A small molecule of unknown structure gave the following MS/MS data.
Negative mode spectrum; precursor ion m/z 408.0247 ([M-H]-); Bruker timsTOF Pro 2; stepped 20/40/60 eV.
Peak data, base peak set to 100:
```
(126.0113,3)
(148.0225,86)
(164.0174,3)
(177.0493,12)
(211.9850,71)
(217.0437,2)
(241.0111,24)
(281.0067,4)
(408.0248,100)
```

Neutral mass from [M-H]-: 408.0247 + 1.0073 = 409.0320 Da.
Neutral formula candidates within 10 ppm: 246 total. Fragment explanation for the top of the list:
C17H16ClN3O3S2 -0.5 ppm, 100%
C11H9F2N5O10 +0.6 ppm, 100%
C16H8N7O5P -1.2 ppm, 100%
Both C17H16ClN3O3S2 and C11H9F2N5O10 annotate the same product ions, yet the formula is C17H16ClN3O3S2 (-0.5 ppm, RDBE 11).
Fragment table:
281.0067 C11H9N2O3S2-, loss of C6H6ClN
241.0111 C9H9N2O2S2-, loss of C8H6ClNO
211.9850 C8H6NO2S2-, loss of C9H9ClN2O
148.0225 C8H6NS-, loss of C9H9ClN2O3S
126.0113 C6H5ClN-, loss of C11H10N2O3S2
Portions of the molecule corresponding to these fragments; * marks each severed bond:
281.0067 *C(=O)CN(C)S(=O)(=O)c1ccc2nc(C)sc2c1
241.0111 *N(C)S(=O)(=O)c1ccc2nc(C)sc2c1
211.9850 *S(=O)(=O)c1ccc2nc(C)sc2c1
148.0225 *c1ccc2nc(C)sc2c1
What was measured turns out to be Cc1nc2ccc(S(=O)(=O)N(C)CC(=O)Nc3cccc(Cl)c3)cc2s1, i.e. C17H16ClN3O3S2.
Exact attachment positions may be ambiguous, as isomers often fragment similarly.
